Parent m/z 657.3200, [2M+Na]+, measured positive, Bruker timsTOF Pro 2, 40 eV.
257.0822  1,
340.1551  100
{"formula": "C16H20FN5O", "smiles": "CN(Cc1ccccc1F)C(=O)c1cn(C2CCNCC2)nn1"}
